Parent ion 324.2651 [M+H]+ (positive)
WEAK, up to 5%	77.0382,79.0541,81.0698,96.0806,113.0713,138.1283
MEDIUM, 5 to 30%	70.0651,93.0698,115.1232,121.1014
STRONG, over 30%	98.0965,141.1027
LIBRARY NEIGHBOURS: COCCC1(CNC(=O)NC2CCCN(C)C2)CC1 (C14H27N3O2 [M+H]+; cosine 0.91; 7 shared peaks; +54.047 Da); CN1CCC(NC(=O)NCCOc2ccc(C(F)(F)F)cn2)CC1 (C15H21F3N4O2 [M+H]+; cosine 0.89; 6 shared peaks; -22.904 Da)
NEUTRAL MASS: 323.2573
FORMULA: C18H33N3O2
SMILES: CCOC1CC(NC(=O)NC2CCN(C)CC2)C12CCCCC2
INSTRUMENT: Bruker timsTOF Pro 2
COLLISION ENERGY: 40 eV
CCS: 186.1
